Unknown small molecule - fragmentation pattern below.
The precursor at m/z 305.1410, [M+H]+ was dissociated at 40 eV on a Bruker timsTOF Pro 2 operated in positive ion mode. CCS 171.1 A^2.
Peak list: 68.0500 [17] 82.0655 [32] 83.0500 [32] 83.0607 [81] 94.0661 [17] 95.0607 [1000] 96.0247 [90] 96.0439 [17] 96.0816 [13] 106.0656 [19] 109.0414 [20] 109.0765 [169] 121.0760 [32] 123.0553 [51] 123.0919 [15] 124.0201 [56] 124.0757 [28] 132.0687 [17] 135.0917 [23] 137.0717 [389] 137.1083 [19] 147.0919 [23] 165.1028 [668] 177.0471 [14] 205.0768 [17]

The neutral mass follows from [M+H]+ as 305.1410 - 1.0073 = 304.1337 Da.
Note: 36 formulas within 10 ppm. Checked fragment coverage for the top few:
C15H17FN4O2 +0.6 ppm, 100%
C8H17FN10S -1.7 ppm, 99%
C8H14F2N10O +5.6 ppm, 100%
C10H20N6O3S +6.5 ppm, 100%
Fragment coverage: C15H17FN4O2 equals C8H14F2N10O. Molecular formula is C15H17FN4O2 (+0.6 ppm, RDBE 9).
Fragment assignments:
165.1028 C9H13N2O+, loss of C6H5FN2O
109.0765 C6H9N2+, loss of C9H9FN2O2
96.0247 C5H3FN+, loss of C10H15N3O2
95.0607 C5H7N2+, loss of C10H11FN2O2
83.0607 C4H7N2+, loss of C11H11FN2O2
The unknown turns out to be 5-fluoro-N-[(2R,3S)-2-(1-methyl-1H-pyrazol-4-yl)oxan-3-yl]pyridine-2-carboxamide; its formula is C15H17FN4O2 and its SMILES is c1(F)ccc(C(=O)NC2CCCOC2c2cnn(C)c2)nc1.
